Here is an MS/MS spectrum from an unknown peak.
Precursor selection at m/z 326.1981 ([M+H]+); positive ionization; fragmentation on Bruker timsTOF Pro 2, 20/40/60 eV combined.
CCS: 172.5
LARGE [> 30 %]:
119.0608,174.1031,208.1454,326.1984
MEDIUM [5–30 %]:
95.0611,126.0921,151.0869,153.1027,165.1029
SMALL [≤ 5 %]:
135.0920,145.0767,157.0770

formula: C18H23N5O
smiles: Cn1nccc1C1OCCC1CNCCn1cnc2ccccc21
